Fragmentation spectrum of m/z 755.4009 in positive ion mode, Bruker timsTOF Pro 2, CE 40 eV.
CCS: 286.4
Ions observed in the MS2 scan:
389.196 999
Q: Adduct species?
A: [2M+Na]+
Q: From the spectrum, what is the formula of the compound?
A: C21H26N4O2
